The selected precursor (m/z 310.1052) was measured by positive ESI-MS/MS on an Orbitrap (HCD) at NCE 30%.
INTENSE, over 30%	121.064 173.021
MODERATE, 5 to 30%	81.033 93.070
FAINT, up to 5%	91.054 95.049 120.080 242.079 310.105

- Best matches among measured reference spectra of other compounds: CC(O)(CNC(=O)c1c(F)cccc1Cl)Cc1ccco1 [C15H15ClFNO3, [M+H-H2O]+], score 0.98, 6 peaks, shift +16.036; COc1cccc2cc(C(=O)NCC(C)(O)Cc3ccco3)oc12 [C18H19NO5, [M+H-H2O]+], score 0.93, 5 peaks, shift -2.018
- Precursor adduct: [M+H-H2O]+
- Neutral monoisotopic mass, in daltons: 327.1082
- Which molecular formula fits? C16H16F3NO3
- Groups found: amide, alcohol, benzene ring, furan, trifluoromethyl
- Proposed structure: CC(O)(CNC(=O)c1ccccc1C(F)(F)F)Cc1ccco1
